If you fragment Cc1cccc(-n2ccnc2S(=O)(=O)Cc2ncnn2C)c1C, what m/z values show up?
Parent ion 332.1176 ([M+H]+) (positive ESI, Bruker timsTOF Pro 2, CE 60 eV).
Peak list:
strong (>30%): 96.0559 [C4H6N3+] 130.0658 131.0722 144.0811 173.1080 [C11H13N2+]
medium (5-30%): 77.0387 [C6H5+] 79.0541 91.0546 [C7H7+] 103.0542 [C8H7+] 105.0704 [C8H9+] 115.0547 117.0580 117.0702 132.0804 143.0731 155.0611 [C10H7N2+] 156.0686 [C10H8N2+] 169.0766 [C11H9N2+] 170.0839 [C11H10N2+] 171.0919 [C11H11N2+]
